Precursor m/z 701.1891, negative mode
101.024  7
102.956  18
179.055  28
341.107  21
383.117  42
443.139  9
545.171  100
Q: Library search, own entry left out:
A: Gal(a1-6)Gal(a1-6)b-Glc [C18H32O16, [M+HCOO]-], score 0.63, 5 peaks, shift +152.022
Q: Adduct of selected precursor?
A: [M+Cl]-
Q: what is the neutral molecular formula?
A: C24H42O21
Q: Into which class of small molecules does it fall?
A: Organooxygen compounds / Carbohydrates and carbohydrate conjugates
Q: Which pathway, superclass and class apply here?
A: Carbohydrates > Saccharides > Polysaccharides
Q: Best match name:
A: Isomaltotetraose
Q: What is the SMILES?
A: OC1C(COC2OC(COC3OC(COC4OC(CO)C(O)C(O)C4O)C(O)C(O)C3O)C(O)C(O)C2O)OC(O)C(O)C1O
Q: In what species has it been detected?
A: Lentinula edodes
Q: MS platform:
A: Orbitrap ID-X
Q: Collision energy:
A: 30% (normalized)
